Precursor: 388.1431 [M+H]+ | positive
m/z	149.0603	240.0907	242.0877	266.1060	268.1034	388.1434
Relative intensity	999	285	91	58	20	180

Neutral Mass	387.1350
Candidate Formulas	C15H19F2N5O5 (+1.0 ppm), C20H22ClN3O3 (+2.2 ppm), C18H19ClFN7 (-4.2 ppm), C16H20F3N5OS (+4.5 ppm), C12H27FN5O2PS2 (+7.9 ppm); 109 CHNOPSFCl formulas within 10 ppm
Formula	C20H22ClN3O3
Smiles	CC(Nc1ncc(C(=O)N2CCCCC2)cc1Cl)c1ccc2c(c1)OCO2
Instrument	Bruker timsTOF Pro 2
Collision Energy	20 eV
Ccs	197.2
